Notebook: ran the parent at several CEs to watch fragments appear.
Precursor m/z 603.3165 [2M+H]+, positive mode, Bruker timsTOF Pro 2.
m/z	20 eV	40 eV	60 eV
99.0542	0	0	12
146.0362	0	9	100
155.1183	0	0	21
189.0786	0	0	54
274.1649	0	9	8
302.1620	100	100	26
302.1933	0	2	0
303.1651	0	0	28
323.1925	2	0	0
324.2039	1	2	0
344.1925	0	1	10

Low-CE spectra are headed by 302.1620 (C15H20N5O2+); high-CE spectra are headed by 146.0362 (C7H4N3O+).
Fragments	302.1620 C15H20N5O2+; 189.0786 C9H9N4O+; 155.1183 C8H15N2O+; 146.0362 C7H4N3O+; 99.0542 C4H7N2O+
Formula	C15H19N5O2
Smiles	C1(=O)NCCN(C(=O)c2cnc3cccnn23)C1CC(C)C
